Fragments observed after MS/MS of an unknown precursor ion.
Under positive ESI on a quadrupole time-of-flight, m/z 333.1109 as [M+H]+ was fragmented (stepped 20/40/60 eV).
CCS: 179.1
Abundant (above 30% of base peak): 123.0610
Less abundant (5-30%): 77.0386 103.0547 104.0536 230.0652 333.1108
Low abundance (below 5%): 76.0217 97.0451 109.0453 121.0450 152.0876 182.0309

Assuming [M+H]+, subtracting the adduct gives 333.1109 - 1.0073 = 332.1036 Da for the neutral.
Taking C14H21FN2O2S2 from the 78 candidates at 10 ppm (+2.3 ppm error, RDBE 5).
Annotated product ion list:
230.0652 C10H13FNO2S+, loss of C4H9NS
123.0610 C8H8F+, loss of C6H14N2O2S2
104.0536 C4H10NS+, loss of C10H12FNO2S
103.0547 C8H7+, loss of C6H15FN2O2S2
77.0386 C6H5+, loss of C8H17FN2O2S2; phenyl
So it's Cc1ccc(F)cc1CNCCS(=O)(=O)N1CCSCC1, which fits C14H21FN2O2S2.
